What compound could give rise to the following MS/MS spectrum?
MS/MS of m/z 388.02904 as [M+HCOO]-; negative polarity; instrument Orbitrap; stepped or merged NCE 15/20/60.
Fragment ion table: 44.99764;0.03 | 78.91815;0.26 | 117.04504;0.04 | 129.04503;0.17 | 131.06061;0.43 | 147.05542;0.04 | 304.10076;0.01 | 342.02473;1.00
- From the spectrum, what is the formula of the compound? C16H14BrN3O
- SMILES: O=C(Cc1c[nH]c2ncccc12)NCc1cccc(Br)c1
- Name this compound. N-[(3-BROMOPHENYL)METHYL]-2-{1H-PYRROLO[2,3-B]PYRIDIN-3-YL}ACETAMIDE
